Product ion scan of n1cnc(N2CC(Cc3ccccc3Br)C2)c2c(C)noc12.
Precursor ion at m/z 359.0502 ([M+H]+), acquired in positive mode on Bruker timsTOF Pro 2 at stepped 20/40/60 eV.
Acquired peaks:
82.0290 (9), 107.0244 (28), 109.0399 (14), 129.0701 (14), 130.0774 (19), 136.0512 (11), 163.0620 (100), 168.9651 (15), 359.0513 (65)
CCS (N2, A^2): 171.7
